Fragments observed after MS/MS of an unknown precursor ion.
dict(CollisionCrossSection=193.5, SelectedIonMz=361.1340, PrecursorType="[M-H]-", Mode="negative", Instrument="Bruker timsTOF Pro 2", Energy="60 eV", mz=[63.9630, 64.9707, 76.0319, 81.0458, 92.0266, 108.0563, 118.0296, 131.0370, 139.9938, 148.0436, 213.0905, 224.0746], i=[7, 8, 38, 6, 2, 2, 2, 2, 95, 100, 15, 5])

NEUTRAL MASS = 362.1413
PRECURSOR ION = C17H21N4O3S-
FRAGMENTS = 148.0436 C5H10NO2S-, 81.0458 C4H5N2-, 76.0319 C6H4-, 64.9707 HO2S-, 63.9630 O2S-
FORMULA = C17H22N4O3S
RDBE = 9
GROUPS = amide, sulfonamide, benzene ring, piperidine, pyrazole
SMILES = c1cc(S(=O)(=O)N2CCCCC2)ccc1C(=O)NCc1ccnn1C
NAME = N-[(1-methyl-1H-pyrazol-5-yl)methyl]-4-(piperidine-1-sulfonyl)benzamide
